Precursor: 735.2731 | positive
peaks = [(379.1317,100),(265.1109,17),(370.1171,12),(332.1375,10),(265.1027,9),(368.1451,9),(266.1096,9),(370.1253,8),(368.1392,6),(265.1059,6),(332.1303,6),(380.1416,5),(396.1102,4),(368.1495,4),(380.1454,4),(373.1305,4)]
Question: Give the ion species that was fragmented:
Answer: [2M+Na]+
Question: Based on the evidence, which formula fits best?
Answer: C17H20N6OS
Question: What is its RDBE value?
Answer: 11
Question: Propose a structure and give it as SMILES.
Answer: Cc1cc(C)nc(-n2nc(C)c(CC(=O)Nc3nc(C)cs3)c2C)n1
Question: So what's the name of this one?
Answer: 2-[1-(4,6-dimethylpyrimidin-2-yl)-3,5-dimethyl-1H-pyrazol-4-yl]-N-(4-methyl-1,3-thiazol-2-yl)acetamide
Question: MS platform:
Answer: Bruker timsTOF Pro 2
Question: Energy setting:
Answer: 40 eV
Question: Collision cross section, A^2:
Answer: 260.2
